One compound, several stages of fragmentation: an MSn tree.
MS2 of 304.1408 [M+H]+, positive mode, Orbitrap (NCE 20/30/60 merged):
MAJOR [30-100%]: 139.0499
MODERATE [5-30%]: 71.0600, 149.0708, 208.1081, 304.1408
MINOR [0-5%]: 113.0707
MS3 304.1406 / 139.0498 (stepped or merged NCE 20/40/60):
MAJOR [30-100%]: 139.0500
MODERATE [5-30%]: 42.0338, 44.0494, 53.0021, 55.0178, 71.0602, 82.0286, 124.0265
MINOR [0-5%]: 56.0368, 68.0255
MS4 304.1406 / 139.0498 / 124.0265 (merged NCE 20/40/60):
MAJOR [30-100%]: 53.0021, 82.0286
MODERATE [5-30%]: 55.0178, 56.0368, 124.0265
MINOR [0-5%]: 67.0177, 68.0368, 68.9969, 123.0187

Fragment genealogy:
C14H18N5O3+, minus C8H11N3O gives C6H7N2O2+, minus CH3 gives C5H4N2O2+
Question: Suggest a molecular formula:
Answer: C14H17N5O3
Question: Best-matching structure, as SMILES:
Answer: c1ccnnc1OC1CCN(C(=O)c2cn(C)nc2OC)C1
